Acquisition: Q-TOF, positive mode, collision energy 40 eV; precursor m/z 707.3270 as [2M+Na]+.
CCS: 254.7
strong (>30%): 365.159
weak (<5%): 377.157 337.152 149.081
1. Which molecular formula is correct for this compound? C18H22N4O3
2. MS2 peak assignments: 365.159 C18H22N4NaO3+
